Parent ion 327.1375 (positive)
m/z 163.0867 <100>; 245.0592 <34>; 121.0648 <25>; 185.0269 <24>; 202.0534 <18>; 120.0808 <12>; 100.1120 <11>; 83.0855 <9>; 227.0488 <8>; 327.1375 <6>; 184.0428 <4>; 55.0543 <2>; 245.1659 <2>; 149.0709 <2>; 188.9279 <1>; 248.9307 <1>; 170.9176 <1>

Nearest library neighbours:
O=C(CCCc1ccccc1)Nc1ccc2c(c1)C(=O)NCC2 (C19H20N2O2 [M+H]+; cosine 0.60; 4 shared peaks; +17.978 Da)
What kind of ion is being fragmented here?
[M+H]+
Suggest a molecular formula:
C15H22N2O4S
Write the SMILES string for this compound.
CC(O)c1ccc(S(=O)(=O)NC(=O)NC2CCCCC2)cc1
Identify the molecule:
Hydroxyhexamide
Which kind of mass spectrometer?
Orbitrap ID-X
Which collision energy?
NCE 20
